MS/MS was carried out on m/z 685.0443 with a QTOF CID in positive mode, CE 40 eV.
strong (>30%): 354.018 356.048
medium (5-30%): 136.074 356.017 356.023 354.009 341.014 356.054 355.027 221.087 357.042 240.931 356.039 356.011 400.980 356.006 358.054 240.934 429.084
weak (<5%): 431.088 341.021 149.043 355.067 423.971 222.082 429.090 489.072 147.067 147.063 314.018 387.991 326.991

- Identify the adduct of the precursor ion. [2M+Na]+
- Composition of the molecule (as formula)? C13H14ClNO5S
- Formula, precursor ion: C26H28Cl2N2NaO10S2+
- Anyone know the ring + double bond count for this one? 7
- Functional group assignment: carboxylic acid, sulfonamide, benzene ring, pyrrolidine, aryl chloride
- Structure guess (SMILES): O=C(O)c1ccc(Cl)cc1S(=O)(=O)N1CC2COCC2C1
